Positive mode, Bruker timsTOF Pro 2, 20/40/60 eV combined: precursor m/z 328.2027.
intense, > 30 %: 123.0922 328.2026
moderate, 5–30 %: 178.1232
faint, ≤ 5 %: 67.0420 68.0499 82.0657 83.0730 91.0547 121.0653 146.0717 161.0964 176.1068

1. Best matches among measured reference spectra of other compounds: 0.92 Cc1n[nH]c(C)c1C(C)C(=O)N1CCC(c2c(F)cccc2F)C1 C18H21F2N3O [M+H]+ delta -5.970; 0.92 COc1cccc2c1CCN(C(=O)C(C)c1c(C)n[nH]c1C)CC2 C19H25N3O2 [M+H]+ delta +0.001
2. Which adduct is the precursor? [M+H]+
3. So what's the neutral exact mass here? 327.1947
4. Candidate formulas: C19H25N3O2 (+2.3 ppm), C14H26ClN7 (+4.9 ppm), C11H30ClN7S (-5.4 ppm), C14H31FNO4P (-6.3 ppm); 27 CHNOPSFCl formulas within 10 ppm
5. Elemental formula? C19H25N3O2
6. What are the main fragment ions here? 178.1232 C11H16NO+; 123.0922 C7H11N2+; 82.0657 C5H8N+
7. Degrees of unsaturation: 9
8. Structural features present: amide, methoxy, benzene ring, pyrrolidine, pyrazole
9. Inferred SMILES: COc1ccccc1C1CCN(C(=O)C(C)c2c(C)n[nH]c2C)C1
10. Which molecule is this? 2-(3,5-dimethyl-1H-pyrazol-4-yl)-1-[3-(2-methoxyphenyl)pyrrolidin-1-yl]propan-1-one
